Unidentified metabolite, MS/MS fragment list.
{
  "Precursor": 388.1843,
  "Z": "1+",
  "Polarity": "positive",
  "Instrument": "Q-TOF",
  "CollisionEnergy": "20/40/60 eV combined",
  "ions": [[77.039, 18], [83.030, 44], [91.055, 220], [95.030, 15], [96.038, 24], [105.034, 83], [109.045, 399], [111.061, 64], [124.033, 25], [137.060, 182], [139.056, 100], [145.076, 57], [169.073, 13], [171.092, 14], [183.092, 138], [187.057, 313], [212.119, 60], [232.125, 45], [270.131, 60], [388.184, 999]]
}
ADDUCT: [M+H]+
NEUTRAL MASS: 387.1758
PRECURSOR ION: C21H24F2N3O2+
FRAGMENTS: 187.057 C9H9F2O2+, 109.045 C7H6F+, 91.055 C7H7+
FORMULA: C21H23F2N3O2
RDBE: 11
SMILES: COc1cccc(CN2CCC(c3c[nH]c4ncccc34)CC2)c1OC(F)F
